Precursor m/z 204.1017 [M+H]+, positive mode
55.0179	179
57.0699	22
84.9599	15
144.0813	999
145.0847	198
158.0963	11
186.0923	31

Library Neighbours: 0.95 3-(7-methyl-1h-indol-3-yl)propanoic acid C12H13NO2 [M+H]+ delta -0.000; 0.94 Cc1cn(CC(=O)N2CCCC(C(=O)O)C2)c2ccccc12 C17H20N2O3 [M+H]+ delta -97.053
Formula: C12H13NO2
Fragments: 144.0813 C10H10N+; 55.0179 C3H3O+
Groups: carboxylic acid; benzene ring; indole
Smiles: Cc1ccc2c(CCC(=O)O)c[nH]c2c1
Instrument: Orbitrap ID-X
Collision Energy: 30% (normalized)
